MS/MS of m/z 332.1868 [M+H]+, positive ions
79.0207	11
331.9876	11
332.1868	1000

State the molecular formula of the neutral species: C20H21N5. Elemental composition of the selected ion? C20H22N5+. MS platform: Orbitrap ID-X. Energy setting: NCE 20.
